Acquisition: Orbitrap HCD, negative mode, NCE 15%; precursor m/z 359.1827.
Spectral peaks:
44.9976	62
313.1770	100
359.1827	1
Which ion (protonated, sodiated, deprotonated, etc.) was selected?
[M+HCOO]-
Annotated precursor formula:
C17H23N6O3-
Assign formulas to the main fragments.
313.1770 C16H21N6O-
Formula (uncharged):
C16H22N6O
Count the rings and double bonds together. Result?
9
In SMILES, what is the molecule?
O=C(NCCNc1ccc(-n2cccn2)nn1)C1CCCCC1
